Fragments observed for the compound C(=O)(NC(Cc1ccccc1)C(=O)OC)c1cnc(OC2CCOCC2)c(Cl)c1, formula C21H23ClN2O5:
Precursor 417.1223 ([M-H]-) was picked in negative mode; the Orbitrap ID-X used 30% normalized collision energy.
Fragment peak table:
Tall: [300.0305]
Medium: [241.0014 [C9H6ClN2O4-] 326.0675 [C14H15ClN2O5-] 385.0966 [C20H18ClN2O4-] 417.1237 [C21H22ClN2O5-]]
Short: [154.9775 [C6H2ClNO2-] 189.0426 294.0418]
